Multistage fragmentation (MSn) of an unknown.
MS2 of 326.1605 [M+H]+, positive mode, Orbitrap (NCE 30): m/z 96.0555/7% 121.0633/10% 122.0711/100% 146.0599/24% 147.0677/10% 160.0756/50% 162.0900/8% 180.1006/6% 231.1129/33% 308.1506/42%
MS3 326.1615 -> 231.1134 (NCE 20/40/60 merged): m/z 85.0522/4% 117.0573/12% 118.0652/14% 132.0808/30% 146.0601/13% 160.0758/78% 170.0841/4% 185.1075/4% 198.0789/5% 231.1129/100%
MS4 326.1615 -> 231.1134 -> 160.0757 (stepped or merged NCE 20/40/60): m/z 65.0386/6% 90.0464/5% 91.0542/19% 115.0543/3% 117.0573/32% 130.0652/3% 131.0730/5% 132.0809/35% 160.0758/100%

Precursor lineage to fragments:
C17H20N5O2+ -(C4H5N3)-> C13H15N2O2+ -(C3H5NO)-> C10H10NO+
1. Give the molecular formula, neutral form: C17H19N5O2
2. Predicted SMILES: n1cccnc1NCCNC(=O)COc1cccc2c1ccn2C
